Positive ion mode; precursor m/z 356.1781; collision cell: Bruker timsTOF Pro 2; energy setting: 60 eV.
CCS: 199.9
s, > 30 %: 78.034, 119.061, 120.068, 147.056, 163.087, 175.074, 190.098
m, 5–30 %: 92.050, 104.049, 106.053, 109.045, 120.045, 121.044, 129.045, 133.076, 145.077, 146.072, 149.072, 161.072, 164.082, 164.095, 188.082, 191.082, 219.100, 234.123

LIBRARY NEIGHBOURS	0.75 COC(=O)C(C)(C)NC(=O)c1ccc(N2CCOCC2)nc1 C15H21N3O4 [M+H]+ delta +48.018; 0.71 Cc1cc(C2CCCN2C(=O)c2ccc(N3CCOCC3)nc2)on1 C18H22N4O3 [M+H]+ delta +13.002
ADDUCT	[M+H]+
FORMULA	C20H22FN3O2
FRAGMENTS	147.056 C8H7N2O+, 120.068 C7H8N2+, 119.061 C7H7N2+
DIAGNOSTIC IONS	109.045 = fluorobenzyl
SMILES	C1C(NC(=O)c2ccc(N3CCOCC3)nc2)CC1c1ccccc1F
